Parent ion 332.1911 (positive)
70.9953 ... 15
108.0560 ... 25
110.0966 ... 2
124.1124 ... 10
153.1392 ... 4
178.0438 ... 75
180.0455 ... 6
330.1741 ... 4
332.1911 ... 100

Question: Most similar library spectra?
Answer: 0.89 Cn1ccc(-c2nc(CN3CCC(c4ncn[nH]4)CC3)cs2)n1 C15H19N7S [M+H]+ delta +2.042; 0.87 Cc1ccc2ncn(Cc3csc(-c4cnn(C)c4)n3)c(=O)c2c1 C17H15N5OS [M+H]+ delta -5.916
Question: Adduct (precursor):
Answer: [M+H]+
Question: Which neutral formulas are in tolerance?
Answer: C17H25N5S (+2.3 ppm), C11H27F2N5O2S (-4.6 ppm), C9H21F4N9 (-5.4 ppm); 22 CHNOPSFCl formulas within 10 ppm
Question: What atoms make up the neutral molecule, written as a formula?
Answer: C17H25N5S
Question: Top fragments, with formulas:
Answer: 180.0455 C7H8N4S+, 178.0438 C8H8N3S+, 124.1124 C8H14N+
Question: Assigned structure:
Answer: CN1CCCC2(CCN(Cc3csc(-c4cnn(C)c4)n3)C2)C1
Question: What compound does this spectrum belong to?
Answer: 7-methyl-2-{[2-(1-methyl-1H-pyrazol-4-yl)-1,3-thiazol-4-yl]methyl}-2,7-diazaspiro[4.5]decane
Question: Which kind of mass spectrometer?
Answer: Bruker timsTOF Pro 2
Question: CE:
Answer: 20/40/60 eV combined
Question: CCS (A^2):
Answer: 182.1
